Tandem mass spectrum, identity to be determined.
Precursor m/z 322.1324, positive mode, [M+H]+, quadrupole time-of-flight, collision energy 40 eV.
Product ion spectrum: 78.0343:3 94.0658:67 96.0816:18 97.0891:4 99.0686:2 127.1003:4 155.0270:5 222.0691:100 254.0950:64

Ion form [M+H]+; neutral M computed as 322.1324 - 1.0073 = 321.1251.
Formula: C16H20ClN3O2, +2.2 ppm, RDBE 8 (one of 46 candidates at 10 ppm).
Main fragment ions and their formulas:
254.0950 C13H17ClNO2+, loss of C3H4N2
222.0691 C12H13ClNO+, loss of C4H8N2O
155.0270 C8H8ClO+, loss of C8H13N3O
96.0816 C6H10N+, loss of C10H11ClN2O2
94.0658 C6H8N+, loss of C10H13ClN2O2
Fragment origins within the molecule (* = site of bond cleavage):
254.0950 *C1CC(OC)CN1CCOc1ccccc1Cl
222.0691 *C1CC(*)N(CCOc2ccccc2Cl)C1
155.0270 *CCOc1ccccc1Cl
Correct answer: COC1CC(c2ncc[nH]2)N(CCOc2ccccc2Cl)C1 with formula C16H20ClN3O2
Caveat: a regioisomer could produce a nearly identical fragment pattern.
